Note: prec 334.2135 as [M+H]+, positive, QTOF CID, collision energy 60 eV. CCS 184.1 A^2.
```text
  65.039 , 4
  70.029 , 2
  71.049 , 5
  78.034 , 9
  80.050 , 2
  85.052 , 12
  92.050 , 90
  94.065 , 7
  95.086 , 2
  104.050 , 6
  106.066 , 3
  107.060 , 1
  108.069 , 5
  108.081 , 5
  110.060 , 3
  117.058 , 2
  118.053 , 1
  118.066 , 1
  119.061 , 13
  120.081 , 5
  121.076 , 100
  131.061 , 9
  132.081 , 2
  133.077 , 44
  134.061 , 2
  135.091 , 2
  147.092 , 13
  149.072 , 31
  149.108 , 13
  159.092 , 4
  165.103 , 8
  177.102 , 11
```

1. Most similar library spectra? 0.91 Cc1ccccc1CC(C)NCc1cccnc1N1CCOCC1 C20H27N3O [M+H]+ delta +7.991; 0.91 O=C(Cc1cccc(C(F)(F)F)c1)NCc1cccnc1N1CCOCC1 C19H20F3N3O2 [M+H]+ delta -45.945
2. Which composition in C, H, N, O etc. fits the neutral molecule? C18H27N3O3
3. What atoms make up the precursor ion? C18H28N3O3+
4. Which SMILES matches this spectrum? CCC1OCCCC1C(=O)NCc1cccnc1N1CCOCC1
